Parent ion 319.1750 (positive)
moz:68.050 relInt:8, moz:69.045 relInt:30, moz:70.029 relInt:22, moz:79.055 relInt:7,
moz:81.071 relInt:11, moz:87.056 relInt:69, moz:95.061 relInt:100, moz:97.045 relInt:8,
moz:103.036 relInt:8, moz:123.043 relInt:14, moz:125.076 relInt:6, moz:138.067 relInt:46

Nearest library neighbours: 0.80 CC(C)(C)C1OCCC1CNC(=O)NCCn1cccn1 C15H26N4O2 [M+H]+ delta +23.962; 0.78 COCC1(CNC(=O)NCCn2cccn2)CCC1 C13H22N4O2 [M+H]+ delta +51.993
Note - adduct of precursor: [M+H]+
Which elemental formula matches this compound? C14H21F3N4O
Elemental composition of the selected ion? C14H22F3N4O+
In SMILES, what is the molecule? O=C(NCCn1cccn1)NC1CCCCC1CC(F)(F)F
Which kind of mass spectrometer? Bruker timsTOF Pro 2
Collision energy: 60 eV
